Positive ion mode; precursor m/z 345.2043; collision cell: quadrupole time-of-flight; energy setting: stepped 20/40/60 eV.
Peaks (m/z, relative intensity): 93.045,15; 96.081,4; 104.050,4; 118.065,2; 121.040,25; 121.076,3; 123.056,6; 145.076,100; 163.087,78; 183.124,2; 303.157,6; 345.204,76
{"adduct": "[M+H]+", "formula": "C17H24N6O2", "fragments": "303.157 C14H19N6O2+, 163.087 C9H11N2O+, 145.076 C9H9N2+, 121.040 C6H5N2O+, 93.045 C5H5N2+", "smiles": "N(c1ncccc1C(=O)N1CCCC(O)(Cn2ccnn2)C1)C(C)C", "name": "1-{2-[(propan-2-yl)amino]pyridine-3-carbonyl}-3-[(1H-1,2,3-triazol-1-yl)methyl]piperidin-3-ol"}
